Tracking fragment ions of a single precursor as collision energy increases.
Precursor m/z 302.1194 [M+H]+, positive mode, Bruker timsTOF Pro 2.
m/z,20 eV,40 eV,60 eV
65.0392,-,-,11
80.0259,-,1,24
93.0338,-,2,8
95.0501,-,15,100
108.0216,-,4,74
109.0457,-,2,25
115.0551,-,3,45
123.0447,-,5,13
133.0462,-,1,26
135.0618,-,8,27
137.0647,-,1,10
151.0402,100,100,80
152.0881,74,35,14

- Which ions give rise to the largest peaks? 152.0881 C9H11FN+, 151.0402 C8H7O3+, 135.0618 C9H8F+, 133.0462 C9H6F+, 109.0457 C7H6F+, 80.0259 C5H4O+
- Elemental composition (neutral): C17H16FNO3
- Structure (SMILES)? COc1ccc(C(=O)NC2(c3cccc(F)c3)CC2)c(O)c1
